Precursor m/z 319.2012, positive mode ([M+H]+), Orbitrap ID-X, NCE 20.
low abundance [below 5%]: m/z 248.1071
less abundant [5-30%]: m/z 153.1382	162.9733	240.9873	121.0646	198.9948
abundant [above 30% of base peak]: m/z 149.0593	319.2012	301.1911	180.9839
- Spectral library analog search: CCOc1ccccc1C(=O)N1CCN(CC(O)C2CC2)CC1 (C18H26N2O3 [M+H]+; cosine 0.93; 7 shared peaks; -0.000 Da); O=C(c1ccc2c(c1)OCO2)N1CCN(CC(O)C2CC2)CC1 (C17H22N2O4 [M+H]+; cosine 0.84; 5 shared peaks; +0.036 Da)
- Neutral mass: 318.1943
- Possible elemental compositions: C18H26N2O3 (-1.3 ppm), C18H29ClF2 (+4.2 ppm), C15H27FN2O4 (-4.9 ppm); 10 CHNOPSFCl formulas within 5 ppm
- Chemical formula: C18H26N2O3
- Annotate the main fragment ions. 301.1911 C18H25N2O2+, 149.0593 C9H9O2+
- Moieties: amide; carbamate; benzene ring; piperidine
- Name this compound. N-BENZYL 1-BOC-PIPERIDINE-4-CARBOXAMIDE
- Write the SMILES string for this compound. CC(C)(C)OC(=O)N1CCC(C(=O)NCc2ccccc2)CC1
